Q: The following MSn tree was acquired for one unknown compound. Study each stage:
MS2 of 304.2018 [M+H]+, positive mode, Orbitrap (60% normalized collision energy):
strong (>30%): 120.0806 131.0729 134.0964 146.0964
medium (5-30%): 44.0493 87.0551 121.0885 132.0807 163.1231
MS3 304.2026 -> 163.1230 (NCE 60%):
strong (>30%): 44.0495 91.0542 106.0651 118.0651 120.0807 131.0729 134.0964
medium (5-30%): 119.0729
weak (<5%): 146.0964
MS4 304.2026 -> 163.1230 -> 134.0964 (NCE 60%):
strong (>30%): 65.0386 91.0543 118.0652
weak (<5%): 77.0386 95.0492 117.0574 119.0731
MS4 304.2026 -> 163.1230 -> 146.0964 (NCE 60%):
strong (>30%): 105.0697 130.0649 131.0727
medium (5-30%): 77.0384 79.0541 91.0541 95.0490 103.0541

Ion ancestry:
C17H26N3O2+ -(C7H11NO2)-> C10H15N2+ -(CH3N)-> C9H12N+
C17H26N3O2+ -(C7H11NO2)-> C10H15N2+ -(H3N)-> C10H12N+
Question: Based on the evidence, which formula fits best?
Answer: C17H25N3O2
Question: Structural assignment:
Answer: CN1CCN(C(=O)NC2CCC(O)CC2)Cc2ccccc21
